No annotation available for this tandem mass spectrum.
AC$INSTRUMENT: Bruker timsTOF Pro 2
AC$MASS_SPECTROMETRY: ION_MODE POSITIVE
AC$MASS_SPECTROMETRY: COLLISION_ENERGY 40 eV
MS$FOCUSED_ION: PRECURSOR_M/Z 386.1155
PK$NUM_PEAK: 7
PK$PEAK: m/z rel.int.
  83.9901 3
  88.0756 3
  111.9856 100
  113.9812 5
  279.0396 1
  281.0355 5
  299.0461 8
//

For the [M+H]+ case the neutral comes to 386.1155 - 1.0073 = 385.1082 Da.
Formula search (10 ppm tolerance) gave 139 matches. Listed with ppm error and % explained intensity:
C10H18F2N7O5P +1.9 ppm, 100%
C13H24ClN3O6S +2.0 ppm, 100%
C17H18F3N3O2S +2.7 ppm, 100%
In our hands C17H18F3N3O2S and C10H18F2N7O5P covered the product ions equally; we went with C17H18F3N3O2S (+2.7 ppm, RDBE 9).
Diagnostic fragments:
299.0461 C13H10F3N2OS+, loss of morpholine (C4H9NO)
281.0355 C13H8F3N2S+, loss of C4H11NO2
111.9856 C4H2NOS+, loss of C13H17F3N2O
Compound: O=C(NCC(c1ccc(C(F)(F)F)cc1)N1CCOCC1)c1cscn1; Formula: C17H18F3N3O2S
